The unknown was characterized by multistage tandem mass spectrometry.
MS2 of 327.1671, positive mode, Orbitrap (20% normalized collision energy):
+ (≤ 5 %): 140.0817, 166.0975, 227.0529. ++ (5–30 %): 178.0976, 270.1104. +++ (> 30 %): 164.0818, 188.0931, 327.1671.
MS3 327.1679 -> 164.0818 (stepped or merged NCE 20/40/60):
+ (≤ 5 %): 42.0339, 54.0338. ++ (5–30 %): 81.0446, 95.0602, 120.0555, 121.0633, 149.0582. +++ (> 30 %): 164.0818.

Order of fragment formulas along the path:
C15H19N8O+ -(C7H9N5)-> C8H10N3O+
ADDUCT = [M+H]+
FORMULA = C15H18N8O
SMILES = n1nc2ccc(N3CC(N(C)c4nccn(C)c4=O)C3)nn2c1C
